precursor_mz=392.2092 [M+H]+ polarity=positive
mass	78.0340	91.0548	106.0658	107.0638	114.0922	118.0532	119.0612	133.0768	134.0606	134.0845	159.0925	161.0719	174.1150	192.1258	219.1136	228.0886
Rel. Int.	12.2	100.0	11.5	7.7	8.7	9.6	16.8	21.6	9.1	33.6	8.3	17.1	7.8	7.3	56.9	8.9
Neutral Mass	391.2008
Formula	C22H25N5O2
Smiles	CC1CN(c2ccc(C(=O)Nc3ccnn3Cc3ccccc3)cn2)CC(C)O1
Instrument	Bruker timsTOF Pro 2
Collision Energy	60 eV
Ccs	208.7
